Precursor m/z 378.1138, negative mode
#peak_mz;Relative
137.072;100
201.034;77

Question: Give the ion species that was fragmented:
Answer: [M-H]-
Question: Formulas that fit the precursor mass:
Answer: C17H21N3O5S (+2.3 ppm), C11H26ClN3O7S (+8.1 ppm), C13H22F5N3S2 (+9.4 ppm); 120 CHNOPSFCl formulas within 10 ppm
Question: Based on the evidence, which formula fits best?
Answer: C17H21N3O5S
Question: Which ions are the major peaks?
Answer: 201.034 C7H9N2O3S-; 137.072 C7H9N2O-
Question: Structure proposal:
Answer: CC(C)(C(=O)O)c1ccc(NS(=O)(=O)c2cnn(C3CCOC3)c2)cc1
Question: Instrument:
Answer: Bruker timsTOF Pro 2
Question: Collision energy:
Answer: 40 eV
Question: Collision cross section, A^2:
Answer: 256.3
